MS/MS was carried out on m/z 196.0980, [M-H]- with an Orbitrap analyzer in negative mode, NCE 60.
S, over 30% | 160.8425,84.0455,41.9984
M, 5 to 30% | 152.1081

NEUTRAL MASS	197.1052
CANDIDATE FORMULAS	C10H15NO3 (+0.4 ppm), C8H17F2NS (+1.5 ppm), C5H16ClN5O (+4.8 ppm)
FORMULA	C10H15NO3
FRAGMENTS	152.1081 C9H14NO-, 84.0455 C4H6NO-, 41.9984 CNO-
SMILES	O=C(O)C1CCCN(C(=O)C2CC2)C1
